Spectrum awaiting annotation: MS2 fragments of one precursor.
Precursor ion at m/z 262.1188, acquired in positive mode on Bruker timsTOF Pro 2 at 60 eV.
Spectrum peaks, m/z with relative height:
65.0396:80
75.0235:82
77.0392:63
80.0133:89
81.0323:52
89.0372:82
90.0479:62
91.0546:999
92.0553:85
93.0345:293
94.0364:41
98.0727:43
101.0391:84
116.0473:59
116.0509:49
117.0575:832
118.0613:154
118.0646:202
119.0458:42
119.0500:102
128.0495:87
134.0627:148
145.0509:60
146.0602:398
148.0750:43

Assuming [M+H]+, subtracting the adduct gives 262.1188 - 1.0073 = 261.1115 Da for the neutral.
Note: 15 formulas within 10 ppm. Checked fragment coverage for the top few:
C13H15N3O3 +0.7 ppm, 90%
C11H17F2N3S +1.5 ppm, 57%
C7H16N7O2P +4.6 ppm, 89%
C11H12FN7 -8.8 ppm, 76%
C13H15F4N -9.7 ppm, 66%
Rather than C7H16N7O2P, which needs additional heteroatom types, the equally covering C13H15N3O3 is selected (+0.7 ppm, RDBE 8).
What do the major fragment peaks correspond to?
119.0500 C8H7O+, loss of C5H9N3O2
101.0391 C8H5+, loss of C5H11N3O3
93.0345 C6H5O+, loss of C7H11N3O2
91.0546 C7H7+, loss of C6H9N3O3
90.0479 C7H6+, loss of C6H10N3O3
77.0392 C6H5+, loss of C7H11N3O3; phenyl
75.0235 C6H3+, loss of C7H13N3O3
65.0396 C5H5+, loss of C8H11N3O3
Portions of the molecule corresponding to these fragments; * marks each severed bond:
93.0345 *Oc1ccc(*)cc1
77.0392 *c1ccc(*)cc1
75.0235 *c1ccc(*)cc1
Formula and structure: C13H15N3O3; Cc1c(C(=O)O)nnn1-c1ccc(OC(C)C)cc1
